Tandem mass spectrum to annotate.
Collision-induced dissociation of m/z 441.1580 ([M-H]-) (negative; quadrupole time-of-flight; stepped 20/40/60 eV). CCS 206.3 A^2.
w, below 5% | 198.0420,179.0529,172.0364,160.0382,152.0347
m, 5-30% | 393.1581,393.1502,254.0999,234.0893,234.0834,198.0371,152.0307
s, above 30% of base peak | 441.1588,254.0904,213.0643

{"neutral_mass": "442.1650", "precursor_ion": "C20H24F3N4O2S-", "fragments": "254.0904 C12H11F3N3-; 234.0834 C12H10F2N3-", "formula": "C20H25F3N4O2S", "rdbe": "9", "groups": "amide, thioether, pyridine, pyrazole, trifluoromethyl", "smiles": "c1nc(-n2nc(C)c(CC(=O)NCC3(SC)CCOCC3)c2C)ccc1C(F)(F)F"}
